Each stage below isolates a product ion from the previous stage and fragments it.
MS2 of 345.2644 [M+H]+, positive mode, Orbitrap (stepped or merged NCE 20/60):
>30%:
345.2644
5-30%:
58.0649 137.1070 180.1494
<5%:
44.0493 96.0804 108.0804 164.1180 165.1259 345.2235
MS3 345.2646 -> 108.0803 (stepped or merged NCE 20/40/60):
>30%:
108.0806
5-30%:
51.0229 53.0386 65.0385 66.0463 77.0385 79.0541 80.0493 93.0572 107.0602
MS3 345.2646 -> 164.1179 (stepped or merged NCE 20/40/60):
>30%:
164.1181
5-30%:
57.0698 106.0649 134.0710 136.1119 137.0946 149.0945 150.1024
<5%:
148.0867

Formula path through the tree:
C20H33N4O+ -(C13H23N3O)-> C7H10N+
C20H33N4O+ -(C11H19NO)-> C9H14N3+
1. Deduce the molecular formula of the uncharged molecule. C20H32N4O
2. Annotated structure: O1CCCC(CN2CC3CN(c4ccc(C(C)(C)C)nn4)CC3C2)C1
